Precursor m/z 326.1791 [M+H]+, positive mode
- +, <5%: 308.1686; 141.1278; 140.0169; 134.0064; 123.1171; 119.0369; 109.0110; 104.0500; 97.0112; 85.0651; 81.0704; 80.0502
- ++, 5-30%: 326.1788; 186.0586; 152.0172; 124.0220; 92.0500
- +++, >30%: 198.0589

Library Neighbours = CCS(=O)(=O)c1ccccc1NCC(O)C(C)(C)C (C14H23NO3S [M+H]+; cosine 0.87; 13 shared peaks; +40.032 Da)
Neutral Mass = 325.1712
Formula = C17H27NO3S
Precursor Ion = C17H28NO3S+
Fragments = 198.0589 C9H12NO2S+; 152.0172 C7H6NOS+; 124.0220 C6H6NS+
Rdbe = 5
Smiles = CCS(=O)(=O)c1ccccc1NCC1CCOC1C(C)(C)C
Instrument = Bruker timsTOF Pro 2
Collision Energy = stepped 20/40/60 eV
Ccs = 175.4
